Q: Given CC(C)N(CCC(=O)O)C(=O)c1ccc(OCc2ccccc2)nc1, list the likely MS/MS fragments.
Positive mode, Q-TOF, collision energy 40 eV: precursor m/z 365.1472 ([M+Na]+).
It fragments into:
MZ	91.0542	95.0841	212.0681	212.0714
RelativeIntensity	100	3	7	22
